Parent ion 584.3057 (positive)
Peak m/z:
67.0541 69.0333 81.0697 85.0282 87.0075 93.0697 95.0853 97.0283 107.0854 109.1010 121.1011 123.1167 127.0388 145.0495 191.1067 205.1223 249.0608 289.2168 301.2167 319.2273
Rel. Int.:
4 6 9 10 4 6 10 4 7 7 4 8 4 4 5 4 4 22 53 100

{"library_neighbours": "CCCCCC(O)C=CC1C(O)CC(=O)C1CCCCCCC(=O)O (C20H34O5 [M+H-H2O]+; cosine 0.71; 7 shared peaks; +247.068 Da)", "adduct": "[M+NH4]+", "formula": "C29H42O11", "fragments": "319.2273 C20H31O3+; 301.2167 C20H29O2+; 289.2168 C19H29O2+", "class": "Lipids and lipid-like molecules > Prenol lipids > Terpene glycosides", "groups": "carboxylic acid; ester; lactone; alcohol; glycoside", "smiles": "C=C1CCC2C(C)(COC3OC(COC(=O)CC(=O)O)C(O)C(O)C3O)CCCC2(C)C1CCC1=CCOC1=O", "instrument": "Orbitrap ID-X", "collision_energy": "stepped or merged NCE 15/20/60"}
